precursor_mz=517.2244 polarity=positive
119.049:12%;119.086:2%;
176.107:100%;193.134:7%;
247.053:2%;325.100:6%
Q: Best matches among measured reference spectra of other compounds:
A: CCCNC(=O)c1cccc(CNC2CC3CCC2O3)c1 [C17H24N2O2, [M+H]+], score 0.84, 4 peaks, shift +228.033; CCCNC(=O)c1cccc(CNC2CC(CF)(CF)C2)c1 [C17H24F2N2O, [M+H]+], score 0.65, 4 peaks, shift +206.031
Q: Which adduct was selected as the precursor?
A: [M+H]+
Q: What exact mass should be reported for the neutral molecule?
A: 516.2180
Q: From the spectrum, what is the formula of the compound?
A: C31H33ClN2O3
Q: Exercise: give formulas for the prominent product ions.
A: 193.134 C11H17N2O+; 176.107 C11H14NO+; 119.049 C8H7O+
Q: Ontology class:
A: Homoisoflavonoids / Homoisoflavones
Q: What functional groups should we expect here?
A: amide; primary amine; benzene ring; aryl chloride
Q: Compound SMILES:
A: Cc1ccc(C(=O)N(CCCN)C(c2oc3cc(Cl)ccc3c(=O)c2Cc2ccccc2)C(C)C)cc1
Q: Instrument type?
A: Orbitrap ID-X
Q: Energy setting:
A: 30% (normalized)
